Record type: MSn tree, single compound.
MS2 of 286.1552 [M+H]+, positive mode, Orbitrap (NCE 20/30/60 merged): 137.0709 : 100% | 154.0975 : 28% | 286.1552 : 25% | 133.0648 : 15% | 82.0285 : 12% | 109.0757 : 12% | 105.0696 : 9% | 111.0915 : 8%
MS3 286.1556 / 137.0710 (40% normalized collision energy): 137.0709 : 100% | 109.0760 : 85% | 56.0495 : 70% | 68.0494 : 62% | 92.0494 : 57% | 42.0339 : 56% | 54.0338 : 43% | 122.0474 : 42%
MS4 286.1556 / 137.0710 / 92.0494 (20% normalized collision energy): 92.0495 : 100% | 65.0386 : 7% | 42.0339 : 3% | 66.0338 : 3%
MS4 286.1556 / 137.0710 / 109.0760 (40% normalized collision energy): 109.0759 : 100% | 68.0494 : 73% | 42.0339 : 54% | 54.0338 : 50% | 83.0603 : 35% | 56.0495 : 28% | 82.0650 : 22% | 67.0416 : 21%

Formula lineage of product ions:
C16H20N3O2+, minus C9H11NO gives C7H9N2O+, minus CH3NO gives C6H6N+
C16H20N3O2+, minus C9H11NO gives C7H9N2O+, minus CO gives C6H9N2+
{"formula": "C16H19N3O2", "smiles": "CCc1nn(C)cc1C(=O)NC1c2ccccc2CC1O"}
